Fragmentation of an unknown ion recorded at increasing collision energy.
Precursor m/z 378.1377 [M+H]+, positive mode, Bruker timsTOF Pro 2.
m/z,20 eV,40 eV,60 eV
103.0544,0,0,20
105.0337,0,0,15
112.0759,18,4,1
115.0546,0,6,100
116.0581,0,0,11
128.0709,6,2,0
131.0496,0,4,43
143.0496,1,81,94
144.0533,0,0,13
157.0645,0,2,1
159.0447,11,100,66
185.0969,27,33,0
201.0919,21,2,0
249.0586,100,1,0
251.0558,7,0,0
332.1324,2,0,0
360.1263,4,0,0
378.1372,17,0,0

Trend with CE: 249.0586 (C13H13O3S+) dominant early, 115.0546 (C9H7+) dominant late.
Q: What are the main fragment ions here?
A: 249.0586 C13H13O3S+; 185.0969 C13H13O+; 143.0496 C10H7O+; 115.0546 C9H7+; 112.0759 C6H10NO+
Q: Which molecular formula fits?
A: C19H23NO5S
Q: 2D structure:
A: CCCOc1ccc(S(=O)(=O)N2CCC(C(=O)O)CC2)c2ccccc12
